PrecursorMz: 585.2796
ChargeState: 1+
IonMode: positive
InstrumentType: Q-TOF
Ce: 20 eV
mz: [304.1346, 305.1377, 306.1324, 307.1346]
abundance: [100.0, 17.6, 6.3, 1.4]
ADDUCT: [2M+Na]+
FORMULA: C15H23NO2S
